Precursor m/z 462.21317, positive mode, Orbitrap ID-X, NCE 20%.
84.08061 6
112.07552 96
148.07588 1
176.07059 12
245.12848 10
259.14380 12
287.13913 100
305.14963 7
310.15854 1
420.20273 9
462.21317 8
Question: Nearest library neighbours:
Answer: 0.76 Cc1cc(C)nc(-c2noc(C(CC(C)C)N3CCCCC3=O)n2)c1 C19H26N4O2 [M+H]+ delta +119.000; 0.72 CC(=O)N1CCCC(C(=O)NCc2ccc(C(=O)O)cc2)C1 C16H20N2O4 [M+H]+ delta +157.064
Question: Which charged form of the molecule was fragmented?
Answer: [M+H]+
Question: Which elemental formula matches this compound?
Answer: C25H27N5O4
Question: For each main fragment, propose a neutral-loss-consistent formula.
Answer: 420.20273 C23H26N5O3+; 259.14380 C15H19N2O2+; 245.12848 C14H17N2O2+; 176.07059 C10H10NO2+; 112.07552 C6H10NO+; 84.08061 C5H10N+
Question: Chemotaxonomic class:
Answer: Organoheterocyclic compounds > Azoles > Oxadiazoles
Question: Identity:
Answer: N-[4-(5-{1-[2-(4-ACETAMIDOPHENYL)ACETYL]PIPERIDIN-3-YL}-1,2,4-OXADIAZOL-3-YL)PHENYL]ACETAMIDE
Question: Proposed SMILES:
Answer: CC(=O)Nc1ccc(CC(=O)N2CCCC(c3nc(-c4ccc(NC(C)=O)cc4)no3)C2)cc1
